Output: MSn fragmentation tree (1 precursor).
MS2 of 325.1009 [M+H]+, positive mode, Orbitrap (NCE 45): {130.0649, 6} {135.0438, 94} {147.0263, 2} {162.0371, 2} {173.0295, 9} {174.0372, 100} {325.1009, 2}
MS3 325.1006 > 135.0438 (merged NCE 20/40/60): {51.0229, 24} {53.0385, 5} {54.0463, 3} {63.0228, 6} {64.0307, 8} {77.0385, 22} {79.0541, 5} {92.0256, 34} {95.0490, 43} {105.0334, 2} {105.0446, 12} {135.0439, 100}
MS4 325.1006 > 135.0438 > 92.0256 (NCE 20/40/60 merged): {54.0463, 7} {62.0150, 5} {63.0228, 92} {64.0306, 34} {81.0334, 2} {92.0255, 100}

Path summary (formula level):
C18H17N2O2S+ -(C10H10N2S)-> C8H7O2+ -(C2H3O)-> C6H4O+
Proposed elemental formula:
C18H16N2O2S
Q: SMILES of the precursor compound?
COc1ccccc1C(=O)NCc1cccnc1-c1cccs1
